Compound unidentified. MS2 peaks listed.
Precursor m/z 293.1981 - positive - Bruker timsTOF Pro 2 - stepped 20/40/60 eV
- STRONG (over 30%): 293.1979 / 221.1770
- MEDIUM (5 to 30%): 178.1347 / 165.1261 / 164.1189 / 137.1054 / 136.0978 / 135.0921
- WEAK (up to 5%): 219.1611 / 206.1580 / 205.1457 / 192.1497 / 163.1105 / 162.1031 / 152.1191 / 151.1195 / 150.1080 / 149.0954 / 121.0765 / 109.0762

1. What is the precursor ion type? [M+H]+
2. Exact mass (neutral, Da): 292.1899
3. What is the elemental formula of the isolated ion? C15H25N4O2+
4. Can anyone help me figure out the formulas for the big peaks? 221.1770 C12H21N4+; 178.1347 C10H16N3+; 164.1189 C9H14N3+; 135.0921 C8H11N2+; 121.0765 C7H9N2+
5. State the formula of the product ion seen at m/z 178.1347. C10H16N3+
6. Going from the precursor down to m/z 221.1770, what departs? C3H4O2
7. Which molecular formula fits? C15H24N4O2
8. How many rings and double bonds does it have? 6
9. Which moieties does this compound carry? carboxylic acid; tertiary amine; aniline nitrogen; piperazine; pyrimidine
10. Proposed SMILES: Cc1cc(N2CCN(C(C)C(=O)O)CC2)nc(C(C)C)n1
11. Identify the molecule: 2-{4-[6-methyl-2-(propan-2-yl)pyrimidin-4-yl]piperazin-1-yl}propanoic acid
